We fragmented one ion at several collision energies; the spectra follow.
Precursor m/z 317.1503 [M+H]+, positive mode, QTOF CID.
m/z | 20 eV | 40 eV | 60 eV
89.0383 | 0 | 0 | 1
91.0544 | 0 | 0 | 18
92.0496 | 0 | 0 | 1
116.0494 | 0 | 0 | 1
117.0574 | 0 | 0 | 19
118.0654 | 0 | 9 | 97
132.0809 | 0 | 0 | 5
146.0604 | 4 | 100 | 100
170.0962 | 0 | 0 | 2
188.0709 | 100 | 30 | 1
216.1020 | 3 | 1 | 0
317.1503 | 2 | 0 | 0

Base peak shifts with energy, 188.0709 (C11H10NO2+) first, then 146.0604 (C9H8NO+) at the top of the ramp.
Fragments	188.0709 C11H10NO2+, 146.0604 C9H8NO+, 118.0654 C8H8N+, 117.0574 C8H7N+, 91.0544 C7H7+
Formula	C17H20N2O4
Smiles	COC(=O)C1CCCN1C(=O)c1ccc2c(c1)CCN2C(C)=O
